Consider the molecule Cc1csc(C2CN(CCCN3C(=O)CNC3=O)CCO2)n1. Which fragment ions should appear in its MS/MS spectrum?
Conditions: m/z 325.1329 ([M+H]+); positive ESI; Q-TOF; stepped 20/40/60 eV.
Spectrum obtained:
30-100%: 113.0351,141.0662,212.1032,325.1324. 5-30%: 85.0396,113.0710. 0-5%: 84.0443.
CCS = 176.9
